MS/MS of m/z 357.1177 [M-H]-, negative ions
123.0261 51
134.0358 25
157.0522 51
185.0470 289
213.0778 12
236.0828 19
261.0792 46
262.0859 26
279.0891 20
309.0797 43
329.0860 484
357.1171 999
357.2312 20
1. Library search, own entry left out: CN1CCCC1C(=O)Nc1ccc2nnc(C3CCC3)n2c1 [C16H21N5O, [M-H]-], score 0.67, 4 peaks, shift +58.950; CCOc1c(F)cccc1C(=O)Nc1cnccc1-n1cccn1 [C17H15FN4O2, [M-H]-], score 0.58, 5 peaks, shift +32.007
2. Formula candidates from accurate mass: C18H16F2N4O2 (+2.4 ppm), C16H22O9 (-3.9 ppm), C17H24ClFN2OS (-9.0 ppm); 93 CHNOPSFCl formulas within 10 ppm
3. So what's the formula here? C18H16F2N4O2
4. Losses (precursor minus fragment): C2H4 (ethylene) to 329.0860
5. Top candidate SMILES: O=C(Nc1ccc2nnc(C3CCC3)n2c1)c1cccc(OC(F)F)c1
6. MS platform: Bruker timsTOF Pro 2
7. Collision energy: 20/40/60 eV combined
8. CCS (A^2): 188.8
